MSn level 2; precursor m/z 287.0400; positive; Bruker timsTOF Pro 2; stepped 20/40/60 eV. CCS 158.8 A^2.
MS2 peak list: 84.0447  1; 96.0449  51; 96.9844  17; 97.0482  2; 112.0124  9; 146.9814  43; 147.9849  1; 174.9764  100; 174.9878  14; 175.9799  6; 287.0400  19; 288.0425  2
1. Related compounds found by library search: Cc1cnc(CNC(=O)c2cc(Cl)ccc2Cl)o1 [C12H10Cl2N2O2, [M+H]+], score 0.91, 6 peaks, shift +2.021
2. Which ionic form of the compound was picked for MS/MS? [M+H]+
3. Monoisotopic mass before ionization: 286.0321
4. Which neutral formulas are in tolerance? C7H15ClN4O2S2 (+0.8 ppm), C13H7FN4OS (+0.9 ppm), C12H9ClF2N2O2 (+2.3 ppm); 50 CHNOPSFCl formulas within 10 ppm
5. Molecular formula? C12H9ClF2N2O2
6. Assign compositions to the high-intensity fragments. 174.9764 C7H2ClF2O+; 146.9814 C6H2ClF2+; 112.0124 C6H2F2+; 96.0449 C5H6NO+
7. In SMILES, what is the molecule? Cc1cnc(CNC(=O)c2cc(F)c(F)cc2Cl)o1
